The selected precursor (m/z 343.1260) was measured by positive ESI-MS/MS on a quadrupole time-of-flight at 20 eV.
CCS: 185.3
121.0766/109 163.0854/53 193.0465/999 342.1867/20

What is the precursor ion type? [M+H]+. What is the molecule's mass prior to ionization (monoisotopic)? 342.1180. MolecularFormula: C19H16F2N2O2. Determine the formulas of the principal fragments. 193.0465 C11H7F2O+, 163.0854 C9H11N2O+. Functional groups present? amide, aniline nitrogen, benzene ring, furan, aryl fluoride. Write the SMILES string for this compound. CC(=O)Nc1ccc(NCc2ccc(-c3c(F)cccc3F)o2)cc1. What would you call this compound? N-[4-({[5-(2,6-difluorophenyl)furan-2-yl]methyl}amino)phenyl]acetamide.
